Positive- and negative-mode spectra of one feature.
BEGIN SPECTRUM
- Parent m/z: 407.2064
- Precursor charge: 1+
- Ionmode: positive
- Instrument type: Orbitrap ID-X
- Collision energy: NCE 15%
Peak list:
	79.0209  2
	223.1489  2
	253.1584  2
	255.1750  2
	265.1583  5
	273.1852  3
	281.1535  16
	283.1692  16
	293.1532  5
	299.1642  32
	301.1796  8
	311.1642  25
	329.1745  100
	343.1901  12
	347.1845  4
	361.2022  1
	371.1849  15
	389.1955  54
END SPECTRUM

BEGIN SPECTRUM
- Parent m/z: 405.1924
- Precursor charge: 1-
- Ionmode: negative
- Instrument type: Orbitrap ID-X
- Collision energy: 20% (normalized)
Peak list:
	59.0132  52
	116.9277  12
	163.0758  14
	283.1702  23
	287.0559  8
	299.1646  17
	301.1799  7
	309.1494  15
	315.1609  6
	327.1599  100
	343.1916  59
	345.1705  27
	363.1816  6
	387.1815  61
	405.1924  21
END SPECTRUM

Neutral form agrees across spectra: 406.1991 from 407.2064 as [M+H]+; 406.1997 from 405.1924 as [M-H]-.
{"formula": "C22H30O7", "fragments": "from the [M-H]- precursor, 387.1815 C22H27O6-, 345.1705 C20H25O5-, 343.1916 C21H27O4-, 327.1599 C20H23O4-, 59.0132 C2H3O2-", "class": "Prenol lipids", "np_class": "Terpenoids > Diterpenoids", "smiles": "C=C1C(=O)C23C(O)C1CCC2C12COC3(O)C(O)C1C(C)(C)CCC2OC(C)=O", "name": "Lasiokaurin", "main_genus": "Isodon"}
